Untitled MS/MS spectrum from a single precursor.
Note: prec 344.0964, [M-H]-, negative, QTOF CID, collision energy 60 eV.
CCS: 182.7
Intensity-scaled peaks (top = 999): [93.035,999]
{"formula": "C18H19NO4S", "smiles": "O=C(CCCOc1ccccc1)NC1CS(=O)(=O)c2ccccc21", "name": "N-(1,1-dioxo-2,3-dihydro-1lambda6-benzothiophen-3-yl)-4-phenoxybutanamide"}
